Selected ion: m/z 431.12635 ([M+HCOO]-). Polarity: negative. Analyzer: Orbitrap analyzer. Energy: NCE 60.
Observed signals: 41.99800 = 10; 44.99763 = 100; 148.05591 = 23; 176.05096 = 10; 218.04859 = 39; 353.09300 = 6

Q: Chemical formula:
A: C20H19FN2O5
Q: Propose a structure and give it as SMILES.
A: c1c(CNC(=O)C2c3cc(F)ccc3CCN2C(=O)OC)ccc2c1OCO2
